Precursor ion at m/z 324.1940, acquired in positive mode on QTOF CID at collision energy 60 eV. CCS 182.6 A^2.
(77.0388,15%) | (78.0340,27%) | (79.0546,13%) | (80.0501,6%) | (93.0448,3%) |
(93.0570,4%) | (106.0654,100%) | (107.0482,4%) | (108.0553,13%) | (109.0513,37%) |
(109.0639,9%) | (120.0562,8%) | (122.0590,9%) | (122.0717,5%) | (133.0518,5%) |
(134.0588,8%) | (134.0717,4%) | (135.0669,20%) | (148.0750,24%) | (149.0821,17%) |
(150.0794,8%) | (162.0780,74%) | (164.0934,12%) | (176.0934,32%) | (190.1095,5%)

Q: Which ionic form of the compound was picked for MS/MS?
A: [M+H]+
Q: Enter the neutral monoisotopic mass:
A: 323.1858
Q: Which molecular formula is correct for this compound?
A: C17H21N7
Q: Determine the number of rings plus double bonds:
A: 11
Q: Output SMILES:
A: c12ncnn1c(N1CCN(C(C)c3cccnc3)CC1)cc(C)n2
